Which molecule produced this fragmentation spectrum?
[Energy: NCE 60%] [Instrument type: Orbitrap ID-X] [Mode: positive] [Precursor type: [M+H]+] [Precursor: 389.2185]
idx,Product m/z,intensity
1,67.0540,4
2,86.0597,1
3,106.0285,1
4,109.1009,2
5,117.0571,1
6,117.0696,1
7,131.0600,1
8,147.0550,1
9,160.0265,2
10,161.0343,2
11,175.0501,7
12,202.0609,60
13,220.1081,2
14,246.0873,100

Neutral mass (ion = [M+H]+): 389.2185 - 1.0073 = 388.2112 Da.
Within 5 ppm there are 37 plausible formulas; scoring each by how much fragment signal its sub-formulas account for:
C20H28N4O4 +0.4 ppm, 100%
C10H26F2N10O4 +1.5 ppm, 91%
C16H32F3N2O3P +2.5 ppm, 91%
Highest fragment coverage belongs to C20H28N4O4, which deviates by +0.4 ppm and has RDBE 9.
My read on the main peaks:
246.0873 C12H12N3O3+, loss of C8H17NO
202.0609 C10H8N3O2+, loss of C10H21NO2
175.0501 C9H7N2O2+, loss of C11H22N2O2
67.0540 C5H7+, loss of C15H22N4O4
Product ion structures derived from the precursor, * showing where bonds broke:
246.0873 *C(=O)Nc1ccc2nc(N3CCOCC3)oc2c1
Result: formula C20H28N4O4, SMILES O=C(NCC1(O)CCCCCC1)Nc1ccc2nc(N3CCOCC3)oc2c1
